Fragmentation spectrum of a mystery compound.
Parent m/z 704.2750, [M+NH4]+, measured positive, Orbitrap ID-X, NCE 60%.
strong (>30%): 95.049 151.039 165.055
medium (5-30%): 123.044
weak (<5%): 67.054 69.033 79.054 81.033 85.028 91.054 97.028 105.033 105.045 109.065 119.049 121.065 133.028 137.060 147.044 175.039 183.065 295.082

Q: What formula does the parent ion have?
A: C31H46NO17+
Q: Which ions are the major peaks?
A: 165.055 C9H9O3+, 151.039 C8H7O3+, 123.044 C7H7O2+, 95.049 C6H7O+
Q: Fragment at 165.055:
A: C9H9O3+
Q: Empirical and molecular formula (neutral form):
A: C31H42O17
Q: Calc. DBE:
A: 11
Q: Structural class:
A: Saccharolipids
Q: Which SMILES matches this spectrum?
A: CC=C1C(OC2OC(CO)C(O)C(O)C2O)OC=C(C(=O)OC)C1CC(=O)OCC1OC(OCCc2ccc(O)cc2)C(O)C(O)C1O
Q: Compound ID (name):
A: Nuezhenide
